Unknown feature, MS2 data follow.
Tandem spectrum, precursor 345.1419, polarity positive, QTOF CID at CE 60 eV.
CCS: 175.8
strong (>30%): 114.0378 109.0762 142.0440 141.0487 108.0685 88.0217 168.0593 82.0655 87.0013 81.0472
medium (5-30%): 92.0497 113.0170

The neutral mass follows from [M+H]+ as 345.1419 - 1.0073 = 344.1346 Da.
Accurate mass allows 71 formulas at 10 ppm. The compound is C14H24N4O2S2 (+1.6 ppm, 5 rings plus double bonds).
Which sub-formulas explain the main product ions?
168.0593 C7H10N3S+, loss of C7H15NO2S
142.0440 C5H8N3S+, loss of C9H17NO2S
141.0487 C6H9N2S+, loss of C8H16N2O2S
114.0378 C5H8NS+, loss of C9H17N3O2S
88.0217 C3H6NS+, loss of C11H19N3O2S
87.0013 C2H3N2S+, loss of C12H22N2O2S
82.0655 C5H8N+, loss of C9H17N3O2S2
Fragment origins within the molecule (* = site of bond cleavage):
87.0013 *c1nsc(*)n1
82.0655 *NC1CCCC1
Record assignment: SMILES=C1CCCC1NS(=O)(=O)C1CCCN(c2nc(CC)ns2)C1; formula=C14H24N4O2S2
